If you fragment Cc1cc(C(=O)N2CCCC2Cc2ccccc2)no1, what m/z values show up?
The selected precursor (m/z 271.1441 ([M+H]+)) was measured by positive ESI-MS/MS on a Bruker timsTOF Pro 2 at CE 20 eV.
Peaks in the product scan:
m/z 91.0544 | 33 <C7H7+> / 96.0447 | 13 <C5H6NO+> / 110.0240 | 20 <C5H4NO2+> / 117.0703 | 9 <C9H9+> / 127.0506 | 42 <C5H7N2O2+> / 139.0505 | 64 <C6H7N2O2+> / 145.1016 | 100 <C11H13+> / 271.1446 | 41 <C16H19N2O2+>
